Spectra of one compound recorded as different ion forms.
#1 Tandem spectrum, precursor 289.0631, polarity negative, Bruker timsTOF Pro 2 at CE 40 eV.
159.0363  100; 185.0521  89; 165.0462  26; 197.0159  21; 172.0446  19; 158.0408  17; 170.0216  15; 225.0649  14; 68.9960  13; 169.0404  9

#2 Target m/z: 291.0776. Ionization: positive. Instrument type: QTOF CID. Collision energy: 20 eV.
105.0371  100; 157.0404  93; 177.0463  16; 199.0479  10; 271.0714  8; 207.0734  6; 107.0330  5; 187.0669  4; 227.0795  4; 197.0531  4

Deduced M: 290.0704 from 289.0631 as [M-H]-; 290.0703 from 291.0776 as [M+H]+.
1. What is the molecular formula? C12H13F3N2OS
2. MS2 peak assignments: from the [M-H]- precursor, 225.0649 C11H8F3N2-; 185.0521 C11H6FN2-; 172.0446 C10H5FN2-; 170.0216 C8H3F3N-; 159.0363 C9H4FN2-
3. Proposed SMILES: CS(=O)CCCNc1ccc(C(F)(F)F)c(C#N)c1
4. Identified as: 5-[(3-methanesulfinylpropyl)amino]-2-(trifluoromethyl)benzonitrile
